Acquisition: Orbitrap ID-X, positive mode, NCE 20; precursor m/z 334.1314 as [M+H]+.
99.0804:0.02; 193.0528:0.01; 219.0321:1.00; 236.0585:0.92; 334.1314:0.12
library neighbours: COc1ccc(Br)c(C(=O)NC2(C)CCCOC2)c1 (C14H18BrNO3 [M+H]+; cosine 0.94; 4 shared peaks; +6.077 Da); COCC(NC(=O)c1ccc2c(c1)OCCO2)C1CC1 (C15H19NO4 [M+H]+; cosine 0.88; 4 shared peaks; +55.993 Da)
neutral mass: 333.1244
formula: C17H20ClN3O2
fragments: 236.0585 C11H11ClN3O+; 219.0321 C11H8ClN2O+
smiles: C1CC(C)(NC(=O)c2cnn(-c3ccccc3Cl)c2C)CCO1
